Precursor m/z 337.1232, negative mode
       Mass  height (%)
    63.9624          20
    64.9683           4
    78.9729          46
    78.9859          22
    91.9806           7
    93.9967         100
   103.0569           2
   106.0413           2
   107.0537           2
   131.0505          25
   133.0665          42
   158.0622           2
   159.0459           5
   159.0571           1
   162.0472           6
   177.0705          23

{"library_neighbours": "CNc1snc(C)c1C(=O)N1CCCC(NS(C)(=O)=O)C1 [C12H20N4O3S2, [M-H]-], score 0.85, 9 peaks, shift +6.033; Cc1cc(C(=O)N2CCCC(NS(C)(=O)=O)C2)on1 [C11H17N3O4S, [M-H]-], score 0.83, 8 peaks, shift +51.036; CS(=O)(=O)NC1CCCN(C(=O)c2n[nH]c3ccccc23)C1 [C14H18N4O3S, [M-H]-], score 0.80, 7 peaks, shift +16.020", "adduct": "[M-H-H2O]-", "formula": "C16H24N2O5S", "rdbe": "6", "smiles": "COC(=O)c1ccc(CN(C)S(=O)(=O)N2CC(C)OC(C)C2)cc1", "instrument": "Bruker timsTOF Pro 2", "collision_energy": "60 eV", "ccs": "178.4"}
